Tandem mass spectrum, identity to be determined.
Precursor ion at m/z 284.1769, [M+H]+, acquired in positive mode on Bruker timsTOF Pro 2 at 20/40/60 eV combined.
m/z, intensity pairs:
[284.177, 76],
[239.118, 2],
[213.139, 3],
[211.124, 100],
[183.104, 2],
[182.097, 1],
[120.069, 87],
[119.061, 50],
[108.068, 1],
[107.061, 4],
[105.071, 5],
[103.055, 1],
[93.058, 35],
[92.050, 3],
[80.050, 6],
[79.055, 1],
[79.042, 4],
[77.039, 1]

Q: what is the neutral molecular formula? C17H21N3O. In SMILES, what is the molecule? CCNC(=O)N(CCc1ccccc1)Cc1ccncc1. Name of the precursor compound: 3-ethyl-1-(2-phenylethyl)-1-[(pyridin-4-yl)methyl]urea.
